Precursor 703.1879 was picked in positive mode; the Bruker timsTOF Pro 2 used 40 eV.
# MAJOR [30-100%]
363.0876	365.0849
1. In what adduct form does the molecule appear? [2M+Na]+
2. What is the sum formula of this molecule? C19H17ClN2O2
3. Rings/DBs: 12
